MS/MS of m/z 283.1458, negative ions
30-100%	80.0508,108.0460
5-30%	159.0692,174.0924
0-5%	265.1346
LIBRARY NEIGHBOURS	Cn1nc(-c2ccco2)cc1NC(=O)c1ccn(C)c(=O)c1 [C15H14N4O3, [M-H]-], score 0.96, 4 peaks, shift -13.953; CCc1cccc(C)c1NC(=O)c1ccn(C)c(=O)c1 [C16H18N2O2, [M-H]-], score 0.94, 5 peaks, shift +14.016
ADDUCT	[M-H]-
NEUTRAL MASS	284.1525
CANDIDATE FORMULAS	C17H20N2O2 (+2.1 ppm), C7H18F2N8O2 (+3.5 ppm), C16H25ClO2 (-4.3 ppm); 23 CHNOPSFCl formulas within 10 ppm
FORMULA	C17H20N2O2
PRECURSOR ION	C17H19N2O2-
FRAGMENTS	174.0924 C11H12NO-; 108.0460 C6H6NO-; 80.0508 C5H6N-
SMILES	CCc1cccc(CC)c1NC(=O)c1ccn(C)c(=O)c1
INSTRUMENT	Bruker timsTOF Pro 2
COLLISION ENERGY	40 eV
CCS	172.7
